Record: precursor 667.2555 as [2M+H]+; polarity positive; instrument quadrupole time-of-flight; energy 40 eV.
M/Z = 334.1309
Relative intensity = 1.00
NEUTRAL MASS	333.1226
FORMULA	C18H15N5O2
FRAGMENTS	334.1309 C18H16N5O2+
RDBE	14
NAME	5-(furan-2-yl)-N-[3-(1-methyl-1H-imidazol-2-yl)phenyl]-1H-pyrazole-3-carboxamide
SMILES	Cn1ccnc1-c1cccc(NC(=O)c2cc(-c3ccco3)[nH]n2)c1
